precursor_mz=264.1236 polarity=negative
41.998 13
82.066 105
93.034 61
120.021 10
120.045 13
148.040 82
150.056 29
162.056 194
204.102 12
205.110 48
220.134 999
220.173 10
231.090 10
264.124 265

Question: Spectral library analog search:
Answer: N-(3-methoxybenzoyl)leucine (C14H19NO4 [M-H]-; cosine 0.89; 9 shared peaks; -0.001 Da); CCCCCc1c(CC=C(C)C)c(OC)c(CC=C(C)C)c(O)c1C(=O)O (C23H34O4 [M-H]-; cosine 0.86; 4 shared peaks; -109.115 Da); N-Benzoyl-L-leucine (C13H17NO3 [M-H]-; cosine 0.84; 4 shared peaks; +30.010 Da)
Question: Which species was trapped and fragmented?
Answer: [M-H]-
Question: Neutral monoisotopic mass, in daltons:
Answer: 265.1314
Question: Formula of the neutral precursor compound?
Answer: C14H19NO4
Question: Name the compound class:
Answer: Amino acids, peptides, and analogues
Question: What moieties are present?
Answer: carboxylic acid; amide; methoxy; benzene ring
Question: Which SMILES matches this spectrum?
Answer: COc1ccc(C(=O)NC(CC(C)C)C(=O)O)cc1
Question: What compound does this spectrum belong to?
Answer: (2R)-2-[(4-methoxyphenyl)formamido]-4-methylpentanoic acid
Question: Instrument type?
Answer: Orbitrap ID-X
Question: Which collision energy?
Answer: 30% (normalized)
